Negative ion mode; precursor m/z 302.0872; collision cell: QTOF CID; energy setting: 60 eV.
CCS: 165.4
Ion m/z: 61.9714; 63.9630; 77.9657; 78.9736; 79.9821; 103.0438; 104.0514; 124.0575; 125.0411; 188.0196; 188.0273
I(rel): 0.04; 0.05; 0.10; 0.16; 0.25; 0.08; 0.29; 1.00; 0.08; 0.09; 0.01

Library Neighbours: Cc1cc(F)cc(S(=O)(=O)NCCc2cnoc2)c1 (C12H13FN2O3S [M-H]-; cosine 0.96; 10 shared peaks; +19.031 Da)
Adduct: [M-H]-
Formula: C13H18FNO4S
Rdbe: 5
Smiles: Cc1cc(F)cc(S(=O)(=O)NCC(C(=O)O)C(C)C)c1
